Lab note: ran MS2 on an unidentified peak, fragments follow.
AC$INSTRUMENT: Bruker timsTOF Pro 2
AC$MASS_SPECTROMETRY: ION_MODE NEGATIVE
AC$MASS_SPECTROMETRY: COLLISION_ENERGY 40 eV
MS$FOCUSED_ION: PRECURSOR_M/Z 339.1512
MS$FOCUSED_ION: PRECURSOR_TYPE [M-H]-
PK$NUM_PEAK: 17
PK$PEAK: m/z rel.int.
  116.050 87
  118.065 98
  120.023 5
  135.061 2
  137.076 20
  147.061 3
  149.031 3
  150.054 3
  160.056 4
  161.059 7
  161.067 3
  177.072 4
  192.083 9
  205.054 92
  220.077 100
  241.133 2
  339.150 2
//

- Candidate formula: C20H21FN2O2
- Elucidated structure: CC(C)(C(=O)NCC(=O)N1CCc2ccccc21)c1cccc(F)c1
